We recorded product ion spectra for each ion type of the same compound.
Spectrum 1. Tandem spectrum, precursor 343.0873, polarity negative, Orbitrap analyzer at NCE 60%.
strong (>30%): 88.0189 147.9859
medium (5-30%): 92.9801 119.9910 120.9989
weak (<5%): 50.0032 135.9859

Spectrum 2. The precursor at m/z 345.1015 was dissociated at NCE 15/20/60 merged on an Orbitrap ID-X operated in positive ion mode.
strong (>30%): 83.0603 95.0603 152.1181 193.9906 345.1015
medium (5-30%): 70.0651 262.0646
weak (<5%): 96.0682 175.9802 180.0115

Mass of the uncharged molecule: 344.0946 from 343.0873 as [M-H]-; 344.0942 from 345.1015 as [M+H]+.
Q: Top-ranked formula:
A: C16H16N4O3S
Q: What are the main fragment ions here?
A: from the [M-H]- precursor, 147.9859 C7H2NOS-, 135.9859 C6H2NOS-, 120.9989 C6H3NS-, 119.9910 C6H2NS-
Q: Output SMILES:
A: Cn1nccc1CN(C(=O)c1cc2scc(C(=O)O)c2[nH]1)C1CC1
